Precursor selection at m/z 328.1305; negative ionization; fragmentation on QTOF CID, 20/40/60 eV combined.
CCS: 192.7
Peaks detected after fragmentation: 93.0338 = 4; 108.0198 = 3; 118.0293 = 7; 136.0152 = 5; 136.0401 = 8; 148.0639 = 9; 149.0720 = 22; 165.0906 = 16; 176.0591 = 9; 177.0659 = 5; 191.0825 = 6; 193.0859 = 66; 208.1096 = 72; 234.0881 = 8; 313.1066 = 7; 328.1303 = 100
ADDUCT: [M-H]-
FORMULA: C17H19N3O4
PRECURSOR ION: C17H18N3O4-
SMILES: COc1cnc(C2(NC(=O)c3ccccc3O)CCCC2)[nH]c1=O
NAME: 2-hydroxy-N-[1-(5-methoxy-6-oxo-1,6-dihydropyrimidin-2-yl)cyclopentyl]benzamide
